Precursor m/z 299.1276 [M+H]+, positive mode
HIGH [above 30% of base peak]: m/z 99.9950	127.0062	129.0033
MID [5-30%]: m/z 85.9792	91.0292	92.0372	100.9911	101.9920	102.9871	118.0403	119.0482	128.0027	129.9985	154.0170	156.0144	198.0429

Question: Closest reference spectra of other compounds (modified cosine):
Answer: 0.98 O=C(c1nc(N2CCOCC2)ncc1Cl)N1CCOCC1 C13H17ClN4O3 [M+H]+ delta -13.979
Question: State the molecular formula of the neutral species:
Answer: C13H19ClN4O2
Question: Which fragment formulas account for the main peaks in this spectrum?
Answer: 198.0429 C8H9ClN3O+; 154.0170 C6H5ClN3+; 128.0027 C4H3ClN3+
Question: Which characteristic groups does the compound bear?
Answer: amide; morpholine; pyrimidine; aryl chloride
Question: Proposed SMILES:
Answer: CC(C)(C)NC(=O)c1nc(N2CCOCC2)ncc1Cl
Question: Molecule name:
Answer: N-tert-butyl-5-chloro-2-(morpholin-4-yl)pyrimidine-4-carboxamide
Question: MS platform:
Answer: Bruker timsTOF Pro 2
Question: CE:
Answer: 60 eV
Question: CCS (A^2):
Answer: 169.9
